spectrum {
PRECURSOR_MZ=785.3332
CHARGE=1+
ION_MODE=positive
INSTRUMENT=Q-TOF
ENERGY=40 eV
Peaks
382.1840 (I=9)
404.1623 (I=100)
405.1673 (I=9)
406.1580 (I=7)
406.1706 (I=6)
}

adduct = [2M+Na]+
formula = C18H27N3O4S
rdbe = 7
name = N-[2-(4-methanesulfonamidophenoxy)ethyl]-7-azaspiro[3.5]nonane-7-carboxamide
smiles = CS(=O)(=O)Nc1ccc(OCCNC(=O)N2CCC3(CCC3)CC2)cc1
